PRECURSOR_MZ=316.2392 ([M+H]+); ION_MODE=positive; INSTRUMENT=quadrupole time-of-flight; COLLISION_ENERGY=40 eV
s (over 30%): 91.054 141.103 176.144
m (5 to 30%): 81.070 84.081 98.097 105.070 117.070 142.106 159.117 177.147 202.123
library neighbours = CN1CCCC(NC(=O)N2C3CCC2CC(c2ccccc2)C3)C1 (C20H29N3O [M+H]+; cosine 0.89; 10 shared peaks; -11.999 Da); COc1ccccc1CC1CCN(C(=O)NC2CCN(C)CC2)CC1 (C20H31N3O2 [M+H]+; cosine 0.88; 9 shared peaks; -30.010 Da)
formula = C19H29N3O
smiles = CC1(c2ccccc2)CCCN(C(=O)NCC2CCNCC2)C1
name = 3-methyl-3-phenyl-N-[(piperidin-4-yl)methyl]piperidine-1-carboxamide
